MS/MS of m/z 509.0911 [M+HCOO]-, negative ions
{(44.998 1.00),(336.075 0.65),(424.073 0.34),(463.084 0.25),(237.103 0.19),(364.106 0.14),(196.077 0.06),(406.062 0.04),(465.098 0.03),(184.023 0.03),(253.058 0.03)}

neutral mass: 464.0930
formula: C21H16F4N4O2S
precursor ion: C22H17F4N4O4S-
neutral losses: CH2O2 (formic acid from the adduct) to 463.084
rdbe: 14
groups: amide, lactam, aniline nitrogen, nitrile, benzene ring, trifluoromethyl, aryl fluoride
name: Enzalutamide
smiles: CNC(=O)c1ccc(N2C(=S)N(c3ccc(C#N)c(C(F)(F)F)c3)C(=O)C2(C)C)cc1F
instrument: Orbitrap ID-X
collision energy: NCE 20%
